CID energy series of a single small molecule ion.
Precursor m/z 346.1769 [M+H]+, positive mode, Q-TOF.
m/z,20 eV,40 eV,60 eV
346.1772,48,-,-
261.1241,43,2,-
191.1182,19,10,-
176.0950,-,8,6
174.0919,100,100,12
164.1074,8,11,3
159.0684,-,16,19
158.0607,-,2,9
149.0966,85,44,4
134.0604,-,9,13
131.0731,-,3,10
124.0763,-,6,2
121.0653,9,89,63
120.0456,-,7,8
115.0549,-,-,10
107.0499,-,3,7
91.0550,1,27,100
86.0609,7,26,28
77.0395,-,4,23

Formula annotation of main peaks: 261.1241 C14H17N2O3+, 191.1182 C11H15N2O+, 149.0966 C10H13O+, 91.0550 C7H7+, 86.0609 C4H8NO+, 77.0395 C6H5+
Identify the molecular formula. C18H23N3O4
Deduced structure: COc1ccccc1C(C)(C)c1noc(C2CN(C(C)=O)CCO2)n1
